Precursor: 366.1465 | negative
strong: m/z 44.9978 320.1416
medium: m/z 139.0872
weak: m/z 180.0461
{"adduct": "[M+HCOO]-", "candidate_formulas": "C12H19N9S (-0.4 ppm), C10H21FN7O2P (+1.4 ppm), C16H20FN3O3 (-1.8 ppm), C18H24ClNO2 (-3.9 ppm); 19 CHNOPSFCl formulas within 5 ppm", "formula": "C16H20FN3O3", "smiles": "COc1cc(F)cc(CNC(=O)N2CCN(C3CC3)C(=O)C2)c1", "instrument": "Orbitrap ID-X", "collision_energy": "NCE 15/20/60 merged"}
